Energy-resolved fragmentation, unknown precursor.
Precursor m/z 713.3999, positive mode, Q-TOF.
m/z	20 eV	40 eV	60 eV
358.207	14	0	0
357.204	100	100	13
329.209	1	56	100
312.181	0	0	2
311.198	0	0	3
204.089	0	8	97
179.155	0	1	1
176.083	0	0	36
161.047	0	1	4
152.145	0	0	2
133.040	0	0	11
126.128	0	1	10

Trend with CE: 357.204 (C18H25N6O2+) dominant early, 329.209 (C17H25N6O+) dominant late.
ADDUCT	[2M+H]+
FRAGMENTS	357.204 C18H25N6O2+; 329.209 C17H25N6O+; 204.089 C9H10N5O+; 133.040 C7H5N2O+
FORMULA	C18H24N6O2
SMILES	Cn1nnc2cc(C(=O)N3CCNC(=O)C3CC3CCCCC3)cnc21
